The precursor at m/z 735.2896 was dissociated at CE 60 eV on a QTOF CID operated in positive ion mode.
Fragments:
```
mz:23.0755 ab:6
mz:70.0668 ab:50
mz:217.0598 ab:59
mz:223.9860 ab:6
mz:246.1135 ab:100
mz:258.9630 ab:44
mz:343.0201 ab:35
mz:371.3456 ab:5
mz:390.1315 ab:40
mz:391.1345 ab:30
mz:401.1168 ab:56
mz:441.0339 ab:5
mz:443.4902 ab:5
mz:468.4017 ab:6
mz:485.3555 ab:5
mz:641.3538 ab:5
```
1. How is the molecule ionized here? [2M+H]+
2. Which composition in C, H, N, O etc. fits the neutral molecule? C21H21NO5
3. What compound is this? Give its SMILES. O=C(O)c1ccc(CCC(=O)N2CCCC2c2ccc3c(c2)OCO3)cc1
